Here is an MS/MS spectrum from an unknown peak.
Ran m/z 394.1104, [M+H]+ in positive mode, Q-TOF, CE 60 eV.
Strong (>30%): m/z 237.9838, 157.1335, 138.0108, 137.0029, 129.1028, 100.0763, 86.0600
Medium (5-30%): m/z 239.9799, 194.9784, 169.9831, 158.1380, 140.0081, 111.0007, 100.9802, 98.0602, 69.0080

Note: [M+H]+ assumed; M = 394.1104 - 1.0073 = 393.1031 Da.
Q: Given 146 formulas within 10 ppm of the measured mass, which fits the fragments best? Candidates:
C12H17F2N7O4S +0.1 ppm, 98%
C17H20ClN5O2S +1.3 ppm, 98%
C15H19N7O2S2 -2.6 ppm, 98%
On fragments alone C17H20ClN5O2S and C15H19N7O2S2 are a draw. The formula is C17H20ClN5O2S (+1.3 ppm, RDBE 10).
Fragments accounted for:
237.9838 C9H5ClN3OS+, loss of C8H16N2O
194.9784 C8H4ClN2S+, loss of C9H17N3O2
157.1335 C8H17N2O+, loss of C9H4ClN3OS
129.1028 C6H13N2O+, loss of C11H8ClN3OS
100.0763 C5H10NO+, loss of C12H11ClN4OS; methylene-morpholinium
98.0602 C5H8NO+, loss of C12H13ClN4OS
86.0600 C4H8NO+, loss of C13H13ClN4OS
69.0080 C2HN2O+, loss of C15H20ClN3OS
Substructure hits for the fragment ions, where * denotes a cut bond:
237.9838 *C(=O)Nc1nnc(-c2cccc(Cl)c2)s1
194.9784 *c1nnc(-c2cccc(Cl)c2)s1
157.1335 *N(C)C1CCN2CCOC1C2
100.0763 *CN1CCOC(*)C1
The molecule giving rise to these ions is CN(C(=O)Nc1nnc(-c2cccc(Cl)c2)s1)C1CCN2CCOC1C2 (C17H20ClN5O2S).
